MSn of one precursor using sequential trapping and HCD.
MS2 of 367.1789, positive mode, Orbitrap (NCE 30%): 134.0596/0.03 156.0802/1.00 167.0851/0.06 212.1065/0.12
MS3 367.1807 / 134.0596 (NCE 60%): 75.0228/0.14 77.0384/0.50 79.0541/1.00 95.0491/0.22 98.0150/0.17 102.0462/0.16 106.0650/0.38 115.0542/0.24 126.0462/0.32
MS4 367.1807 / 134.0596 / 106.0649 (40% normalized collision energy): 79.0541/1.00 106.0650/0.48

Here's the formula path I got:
C25H23N2O+, minus C17H15N gives C8H8NO+, minus CO gives C7H8N+
1. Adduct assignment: [M+H]+
2. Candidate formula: C25H22N2O
3. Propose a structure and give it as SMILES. c1(C(C(=O)N2CCc3[nH]c4ccccc4c3C2)c2ccccc2)ccccc1
